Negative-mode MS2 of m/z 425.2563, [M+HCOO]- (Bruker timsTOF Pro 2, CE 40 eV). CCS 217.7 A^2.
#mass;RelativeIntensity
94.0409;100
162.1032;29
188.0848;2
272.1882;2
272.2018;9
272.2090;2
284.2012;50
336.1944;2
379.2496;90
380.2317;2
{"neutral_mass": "380.2576", "precursor_ion": "C24H33N4O3-", "fragments": "379.2496 C23H31N4O-, 284.2012 C19H26NO-, 94.0409 C4H4N3-", "neutral_losses": "CH2O2 (formic acid from the adduct) to 379.2496", "formula": "C23H32N4O", "rdbe": "10", "groups": "amide, aniline nitrogen, benzene ring, piperidine", "smiles": "CC(C)c1ccc(C(NC(=O)C2CCN(c3cnccn3)CC2)C(C)C)cc1"}
